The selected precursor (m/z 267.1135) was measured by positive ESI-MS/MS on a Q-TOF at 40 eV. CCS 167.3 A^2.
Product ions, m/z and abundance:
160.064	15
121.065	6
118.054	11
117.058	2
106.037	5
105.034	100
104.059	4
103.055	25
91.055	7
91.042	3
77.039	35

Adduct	[M+H]+
Formula	C16H14N2O2
Groups	benzene ring
Smiles	c1ccccc1-c1nnc(COc2cccc(C)c2)o1
